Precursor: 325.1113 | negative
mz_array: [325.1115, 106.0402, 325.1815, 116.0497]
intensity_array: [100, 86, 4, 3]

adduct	[M-H]-
formula	C17H18N4OS
instrument	Orbitrap ID-X
collision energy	NCE 20%
